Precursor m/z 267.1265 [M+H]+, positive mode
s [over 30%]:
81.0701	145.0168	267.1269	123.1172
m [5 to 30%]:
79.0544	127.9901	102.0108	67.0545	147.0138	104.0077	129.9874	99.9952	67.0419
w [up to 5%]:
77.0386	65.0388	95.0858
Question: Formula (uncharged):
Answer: C14H19ClN2O
Question: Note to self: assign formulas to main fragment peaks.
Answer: 145.0168 C5H6ClN2O+, 123.1172 C9H15+, 81.0701 C6H9+
Question: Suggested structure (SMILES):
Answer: CC(NC(=O)c1cc(Cl)c[nH]1)C1CC2CCC1C2
Question: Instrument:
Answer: Bruker timsTOF Pro 2
Question: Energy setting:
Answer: stepped 20/40/60 eV
Question: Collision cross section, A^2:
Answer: 166.1
